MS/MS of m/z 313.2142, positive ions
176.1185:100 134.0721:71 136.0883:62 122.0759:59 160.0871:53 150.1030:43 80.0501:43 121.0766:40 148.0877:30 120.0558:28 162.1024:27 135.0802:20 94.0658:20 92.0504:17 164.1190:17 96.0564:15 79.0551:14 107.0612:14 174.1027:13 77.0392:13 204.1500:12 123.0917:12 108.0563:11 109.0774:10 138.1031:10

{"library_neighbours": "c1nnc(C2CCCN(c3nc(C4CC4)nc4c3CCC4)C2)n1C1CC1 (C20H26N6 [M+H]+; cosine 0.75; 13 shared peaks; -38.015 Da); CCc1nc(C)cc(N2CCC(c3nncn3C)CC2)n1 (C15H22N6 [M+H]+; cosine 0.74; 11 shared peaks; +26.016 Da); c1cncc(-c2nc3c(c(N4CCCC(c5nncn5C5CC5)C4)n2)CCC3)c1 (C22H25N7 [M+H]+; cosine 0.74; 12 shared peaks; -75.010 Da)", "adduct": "[M+H]+", "neutral_mass": "312.2062", "candidate_formulas": "C14H25FN6O (-1.5 ppm), C17H24N6 (+2.2 ppm), C16H28F4O (-2.3 ppm), C9H28N8O2S (+4.3 ppm), C21H28O2 (-6.4 ppm); 17 CHNOPSFCl formulas within 10 ppm", "formula": "C17H24N6", "groups": "piperidine, pyrimidine", "name": "4-[3-(4-cyclopropyl-4H-1,2,4-triazol-3-yl)piperidin-1-yl]-2,5,6-trimethylpyrimidine", "smiles": "Cc1nc(C)c(C)c(N2CCCC(c3nncn3C3CC3)C2)n1", "instrument": "Bruker timsTOF Pro 2", "collision_energy": "60 eV", "ccs": "173.0"}
